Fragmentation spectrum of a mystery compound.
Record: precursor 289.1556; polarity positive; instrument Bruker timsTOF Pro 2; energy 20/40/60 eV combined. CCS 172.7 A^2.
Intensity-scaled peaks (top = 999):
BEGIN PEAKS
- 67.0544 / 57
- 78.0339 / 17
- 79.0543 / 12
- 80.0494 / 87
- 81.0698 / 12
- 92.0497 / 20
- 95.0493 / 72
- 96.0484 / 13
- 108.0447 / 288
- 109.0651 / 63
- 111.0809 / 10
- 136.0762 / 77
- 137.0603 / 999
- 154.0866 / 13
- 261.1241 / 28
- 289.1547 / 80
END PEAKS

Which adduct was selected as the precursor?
[M+H]+
What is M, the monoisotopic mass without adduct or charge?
288.1474
Proposed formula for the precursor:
C16H21N2O3+
Which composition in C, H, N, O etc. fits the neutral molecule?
C16H20N2O3
Molecular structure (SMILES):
c1(C)oc(C)c(C)c1C(=O)NCc1cccnc1OCC
